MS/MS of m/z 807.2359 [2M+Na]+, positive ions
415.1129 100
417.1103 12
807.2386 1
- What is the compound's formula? C19H24N2O3S2
- Instrument: Bruker timsTOF Pro 2
- Collision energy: stepped 20/40/60 eV
- Collision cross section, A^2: 281.2
